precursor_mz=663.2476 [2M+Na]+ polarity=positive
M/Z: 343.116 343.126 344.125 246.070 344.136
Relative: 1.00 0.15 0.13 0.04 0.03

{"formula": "C15H17FN4O3", "instrument": "Bruker timsTOF Pro 2", "collision_energy": "40 eV", "ccs": "239.9"}
